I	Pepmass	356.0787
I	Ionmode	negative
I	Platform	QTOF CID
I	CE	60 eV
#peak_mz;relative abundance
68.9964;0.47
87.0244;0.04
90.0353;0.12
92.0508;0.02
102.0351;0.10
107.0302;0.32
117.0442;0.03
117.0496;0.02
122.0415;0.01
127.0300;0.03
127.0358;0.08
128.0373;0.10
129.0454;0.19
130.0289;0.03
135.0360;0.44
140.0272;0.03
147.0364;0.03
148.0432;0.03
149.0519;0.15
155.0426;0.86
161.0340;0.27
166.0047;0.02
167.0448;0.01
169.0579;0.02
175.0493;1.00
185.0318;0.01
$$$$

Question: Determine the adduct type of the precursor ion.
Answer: [M-H]-
Question: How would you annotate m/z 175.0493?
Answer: C7H6F3N2-
Question: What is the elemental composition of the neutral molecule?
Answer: C16H15ClF3N3O
Question: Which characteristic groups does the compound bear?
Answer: amide, benzene ring, pyrazole, trifluoromethyl, aryl chloride
Question: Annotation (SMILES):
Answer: Cc1ccc(Cl)cc1NC(=O)Cn1nc(C(F)(F)F)c2c1CCC2
Question: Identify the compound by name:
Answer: N-(5-chloro-2-methylphenyl)-2-[3-(trifluoromethyl)-1H,4H,5H,6H-cyclopenta[c]pyrazol-1-yl]acetamide
